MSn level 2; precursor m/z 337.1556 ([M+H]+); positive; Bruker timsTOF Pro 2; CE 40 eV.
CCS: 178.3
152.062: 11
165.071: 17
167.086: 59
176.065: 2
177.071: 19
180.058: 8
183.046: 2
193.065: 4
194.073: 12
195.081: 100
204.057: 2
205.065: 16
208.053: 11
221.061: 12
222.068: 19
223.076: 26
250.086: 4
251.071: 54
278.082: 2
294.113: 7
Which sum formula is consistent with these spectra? C20H20N2O3
Q: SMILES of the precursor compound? COc1ccccc1-c1cccc2cc(C(=O)N3CCNCC3)oc12
